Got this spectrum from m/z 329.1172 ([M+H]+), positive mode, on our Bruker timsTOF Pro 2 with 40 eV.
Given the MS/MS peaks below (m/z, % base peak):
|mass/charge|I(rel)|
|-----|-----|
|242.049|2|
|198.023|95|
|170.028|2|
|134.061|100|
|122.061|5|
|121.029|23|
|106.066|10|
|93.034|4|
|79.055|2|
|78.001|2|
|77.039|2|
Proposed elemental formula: C14H20N2O5S. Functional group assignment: amide; methoxy; sulfonamide; benzene ring; morpholine. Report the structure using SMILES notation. C1C(COC)OCCN1C(=O)c1ccc(S(=O)(=O)NC)cc1.
